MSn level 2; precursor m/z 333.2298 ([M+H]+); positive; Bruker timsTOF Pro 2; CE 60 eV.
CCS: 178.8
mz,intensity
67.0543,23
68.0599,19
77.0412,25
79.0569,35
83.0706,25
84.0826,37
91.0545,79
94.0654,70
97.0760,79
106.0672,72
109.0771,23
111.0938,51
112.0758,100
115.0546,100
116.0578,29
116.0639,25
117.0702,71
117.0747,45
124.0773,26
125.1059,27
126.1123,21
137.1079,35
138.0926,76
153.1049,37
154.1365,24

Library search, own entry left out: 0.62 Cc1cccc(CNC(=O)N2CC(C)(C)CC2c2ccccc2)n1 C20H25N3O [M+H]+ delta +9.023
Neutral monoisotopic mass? 332.2212
Top-ranked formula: C18H28N4O2
What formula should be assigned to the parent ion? C18H29N4O2+
Predicted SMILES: CC(C(=O)N1CCCC(C(=O)NCCN)C1)C(N)c1ccccc1
State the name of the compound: 1-(3-amino-2-methyl-3-phenylpropanoyl)-N-(2-aminoethyl)piperidine-3-carboxamide
